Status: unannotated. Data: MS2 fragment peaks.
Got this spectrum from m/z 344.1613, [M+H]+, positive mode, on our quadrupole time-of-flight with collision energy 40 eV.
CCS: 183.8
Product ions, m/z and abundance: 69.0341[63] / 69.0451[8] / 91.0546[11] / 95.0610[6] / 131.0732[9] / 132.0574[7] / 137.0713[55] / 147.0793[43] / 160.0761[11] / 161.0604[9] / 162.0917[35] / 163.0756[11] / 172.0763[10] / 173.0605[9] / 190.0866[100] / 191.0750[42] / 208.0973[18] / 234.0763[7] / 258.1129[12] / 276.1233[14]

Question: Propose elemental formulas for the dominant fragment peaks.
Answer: 276.1233 C15H18NO4+, 258.1129 C15H16NO3+, 208.0973 C11H14NO3+, 190.0866 C11H12NO2+, 162.0917 C10H12NO+, 147.0793 C10H11O+, 137.0713 C7H9N2O+, 69.0341 C4H5O+
Question: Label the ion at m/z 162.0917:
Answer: C10H12NO+
Question: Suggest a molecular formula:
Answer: C18H21N3O4
Question: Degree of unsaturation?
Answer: 10
Question: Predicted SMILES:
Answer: COc1ccc(C(=O)O)c2c1CN(C(=O)CC(C)n1cccn1)CC2
